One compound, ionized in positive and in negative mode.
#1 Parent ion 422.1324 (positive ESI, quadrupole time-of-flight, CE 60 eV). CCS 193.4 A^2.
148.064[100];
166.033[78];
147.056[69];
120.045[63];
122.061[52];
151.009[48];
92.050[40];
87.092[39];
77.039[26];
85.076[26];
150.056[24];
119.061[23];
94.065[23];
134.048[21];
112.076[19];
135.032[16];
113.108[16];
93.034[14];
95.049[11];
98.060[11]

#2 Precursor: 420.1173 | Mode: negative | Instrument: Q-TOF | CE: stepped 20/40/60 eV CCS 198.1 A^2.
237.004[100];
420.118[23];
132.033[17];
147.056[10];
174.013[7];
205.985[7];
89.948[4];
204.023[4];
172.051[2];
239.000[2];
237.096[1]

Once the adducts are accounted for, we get 421.1251 from 422.1324 as [M+H]+, 421.1246 from 420.1173 as [M-H]-.
1. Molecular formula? C18H23N5O3S2
2. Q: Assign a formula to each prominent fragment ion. from the [M+H]+ precursor, 147.056 C8H7N2O+; 122.061 C7H8NO+; 120.045 C7H6NO+; 92.050 C6H6N+; 87.092 C4H11N2+
3. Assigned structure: COc1ccccc1Nc1nnc(SC(C)C(=O)N2CCN(C(C)=O)CC2)s1
